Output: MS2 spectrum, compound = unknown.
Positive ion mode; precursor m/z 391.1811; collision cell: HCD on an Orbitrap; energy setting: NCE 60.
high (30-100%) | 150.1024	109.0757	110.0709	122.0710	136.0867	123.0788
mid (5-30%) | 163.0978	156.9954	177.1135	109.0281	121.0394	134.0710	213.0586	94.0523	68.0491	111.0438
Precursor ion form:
[M+H]+
Best-fit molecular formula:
C19H26N4O3S
Groups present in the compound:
aniline nitrogen, sulfonamide, benzene ring, piperazine, pyrimidine
Structure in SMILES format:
CCCCOc1ccc(S(=O)(=O)N2CCN(c3ncncc3C)CC2)cc1
